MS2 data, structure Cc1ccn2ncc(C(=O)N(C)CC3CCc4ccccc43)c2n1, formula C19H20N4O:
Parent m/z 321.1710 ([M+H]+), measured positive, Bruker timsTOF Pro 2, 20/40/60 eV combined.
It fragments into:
105.0451   6,
132.0563   7,
160.0509   100,
321.1713   9
